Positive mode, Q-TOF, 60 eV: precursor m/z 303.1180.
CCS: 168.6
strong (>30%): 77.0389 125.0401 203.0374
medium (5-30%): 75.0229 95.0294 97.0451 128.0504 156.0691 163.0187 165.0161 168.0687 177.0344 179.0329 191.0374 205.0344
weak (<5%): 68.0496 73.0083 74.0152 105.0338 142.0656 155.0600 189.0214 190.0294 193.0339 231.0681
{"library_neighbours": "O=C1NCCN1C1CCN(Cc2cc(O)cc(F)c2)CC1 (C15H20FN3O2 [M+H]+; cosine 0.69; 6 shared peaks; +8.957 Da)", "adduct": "[M+H]+", "formula": "C13H19FN2O3S", "precursor_ion": "C13H20FN2O3S+", "diagnostic_ions": "77.0389 = phenyl", "rdbe": "5", "smiles": "CCNS(=O)(=O)C1CCN(Cc2cc(O)cc(F)c2)C1"}
